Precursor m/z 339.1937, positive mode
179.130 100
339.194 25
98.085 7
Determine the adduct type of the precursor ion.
[M+H]+
Best-fit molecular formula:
C18H22N6O
Key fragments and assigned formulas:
179.130 C9H15N4+, 98.085 C5H10N2+
Unsaturation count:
11
Enter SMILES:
Cc1ccc(-c2noc(CN3CCN(Cc4ccn[nH]4)CC3)n2)cc1
Compound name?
1-{[3-(4-methylphenyl)-1,2,4-oxadiazol-5-yl]methyl}-4-[(1H-pyrazol-5-yl)methyl]piperazine
Instrument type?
Bruker timsTOF Pro 2
CE:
20 eV
Collision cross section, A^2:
188.7
